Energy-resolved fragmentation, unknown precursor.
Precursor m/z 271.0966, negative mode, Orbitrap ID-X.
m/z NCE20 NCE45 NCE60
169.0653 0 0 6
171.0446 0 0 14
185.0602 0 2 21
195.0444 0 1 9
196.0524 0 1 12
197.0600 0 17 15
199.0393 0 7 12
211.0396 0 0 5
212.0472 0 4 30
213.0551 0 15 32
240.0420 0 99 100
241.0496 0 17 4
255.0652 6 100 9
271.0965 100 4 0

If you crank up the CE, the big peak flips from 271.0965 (C16H15O4-) to 240.0420 (C14H8O4-).
{"adduct": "[M-H]-", "fragments": "255.0652 C15H11O4-, 241.0496 C14H9O4-, 240.0420 C14H8O4-, 213.0551 C13H9O3-, 212.0472 C13H8O3-, 197.0600 C13H9O2-, 196.0524 C13H8O2-", "formula": "C16H16O4", "class": "Phenylpropanoids and polyketides / Stilbenes", "smiles": "COc1cc(C=Cc2ccc(O)c(O)c2)cc(OC)c1", "name": "3'-Hydroxypterostilbene"}
